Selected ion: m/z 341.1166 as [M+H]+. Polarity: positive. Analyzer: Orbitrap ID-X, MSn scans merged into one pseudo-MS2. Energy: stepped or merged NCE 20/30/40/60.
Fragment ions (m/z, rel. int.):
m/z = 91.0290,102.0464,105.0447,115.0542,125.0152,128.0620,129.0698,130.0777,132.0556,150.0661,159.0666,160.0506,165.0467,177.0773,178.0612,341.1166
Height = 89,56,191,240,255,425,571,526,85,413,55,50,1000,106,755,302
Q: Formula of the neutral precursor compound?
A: C18H17ClN4O
Q: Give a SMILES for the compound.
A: Cc1nc2nccc(C(=O)NC3CC(c4ccc(Cl)cc4)C3)c2[nH]1
